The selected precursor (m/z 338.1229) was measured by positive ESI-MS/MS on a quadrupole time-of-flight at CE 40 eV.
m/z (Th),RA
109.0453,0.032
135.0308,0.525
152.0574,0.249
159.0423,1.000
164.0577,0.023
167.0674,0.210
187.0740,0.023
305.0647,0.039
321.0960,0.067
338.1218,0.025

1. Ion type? [M+H]+
2. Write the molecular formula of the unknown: C15H14F3N5O
3. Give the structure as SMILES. CC(CNc1nc(=O)c2cn[nH]c2[nH]1)c1ccc(C(F)(F)F)cc1
